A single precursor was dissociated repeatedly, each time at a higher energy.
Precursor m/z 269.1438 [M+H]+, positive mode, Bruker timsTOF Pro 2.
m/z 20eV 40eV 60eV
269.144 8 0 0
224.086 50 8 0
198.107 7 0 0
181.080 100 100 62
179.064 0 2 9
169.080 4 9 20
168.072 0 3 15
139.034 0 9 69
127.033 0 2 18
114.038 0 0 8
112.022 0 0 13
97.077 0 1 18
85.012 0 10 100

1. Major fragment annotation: 224.086 C10H14N3OS+; 181.080 C9H13N2S+; 169.080 C8H13N2S+; 168.072 C8H12N2S+; 139.034 C6H7N2S+; 127.033 C5H7N2S+; 112.022 C5H6NS+; 97.077 C5H9N2+
2. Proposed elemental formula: C12H20N4OS
3. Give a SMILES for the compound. O=C(NCC)NCCc1csc(N2CCCC2)n1
4. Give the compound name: 3-ethyl-1-{2-[2-(pyrrolidin-1-yl)-1,3-thiazol-4-yl]ethyl}urea
